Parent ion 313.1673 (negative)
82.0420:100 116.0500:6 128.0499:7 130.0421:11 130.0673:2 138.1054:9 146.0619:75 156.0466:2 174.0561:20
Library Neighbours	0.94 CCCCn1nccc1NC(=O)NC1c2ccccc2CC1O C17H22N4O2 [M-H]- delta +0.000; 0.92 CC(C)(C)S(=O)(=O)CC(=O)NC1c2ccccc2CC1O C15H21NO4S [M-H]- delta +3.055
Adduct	[M-H]-
Formula	C17H22N4O2
Fragments	174.0561 C10H8NO2-; 146.0619 C9H8NO-; 130.0421 C7H4N3-; 128.0499 C9H6N-; 82.0420 C3H4N3-
Smiles	CC(C)(C)n1nccc1NC(=O)NC1c2ccccc2CC1O
Name	3-(1-tert-butyl-1H-pyrazol-5-yl)-1-(2-hydroxy-2,3-dihydro-1H-inden-1-yl)urea
Instrument	Bruker timsTOF Pro 2
Collision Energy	40 eV
Ccs	181.2
